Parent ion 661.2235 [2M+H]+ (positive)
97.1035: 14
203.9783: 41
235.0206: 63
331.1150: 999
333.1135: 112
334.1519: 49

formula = C14H22N2O3S2
fragments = 235.0206 C7H11N2O3S2+, 203.9783 C6H6NO3S2+
smiles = Cc1cc(S(N)(=O)=O)sc1C(=O)N(C)CC1CCCCC1
instrument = Bruker timsTOF Pro 2
collision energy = 20/40/60 eV combined
ccs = 249.8
